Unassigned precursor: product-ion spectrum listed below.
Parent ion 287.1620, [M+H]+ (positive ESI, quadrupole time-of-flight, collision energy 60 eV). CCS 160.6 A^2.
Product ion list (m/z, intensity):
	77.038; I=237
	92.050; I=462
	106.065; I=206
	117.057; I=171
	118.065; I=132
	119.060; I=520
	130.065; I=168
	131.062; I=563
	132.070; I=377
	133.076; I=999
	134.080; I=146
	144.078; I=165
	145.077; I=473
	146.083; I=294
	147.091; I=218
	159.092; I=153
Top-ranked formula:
C14H18N6O
Which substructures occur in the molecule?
amide, aniline nitrogen, benzene ring
Write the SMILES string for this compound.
n1nncn1CC(=O)N1c2ccccc2N(C)CCC1C
